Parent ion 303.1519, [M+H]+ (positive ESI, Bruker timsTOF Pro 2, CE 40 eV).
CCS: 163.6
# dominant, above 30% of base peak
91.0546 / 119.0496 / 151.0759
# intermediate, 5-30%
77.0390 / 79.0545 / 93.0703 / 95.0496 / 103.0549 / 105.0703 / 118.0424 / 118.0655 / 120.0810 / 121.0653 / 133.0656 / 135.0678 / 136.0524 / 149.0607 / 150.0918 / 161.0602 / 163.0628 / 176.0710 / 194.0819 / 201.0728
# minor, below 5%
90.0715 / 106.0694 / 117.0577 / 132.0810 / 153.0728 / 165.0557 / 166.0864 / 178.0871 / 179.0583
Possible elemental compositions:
C14H20F2N2O3 (+1.4 ppm), C9H21ClF2N6O (+4.2 ppm), C8H21F2N6O2P (+4.8 ppm); 33 CHNOPSFCl formulas within 10 ppm
Give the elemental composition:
C14H20F2N2O3
Formula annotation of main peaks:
151.0759 C9H11O2+; 119.0496 C8H7O+; 91.0546 C7H7+
Structural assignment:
CCCNC(=O)NCCc1ccc(OC)c(OC(F)F)c1
What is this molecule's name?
1-{2-[3-(difluoromethoxy)-4-methoxyphenyl]ethyl}-3-propylurea
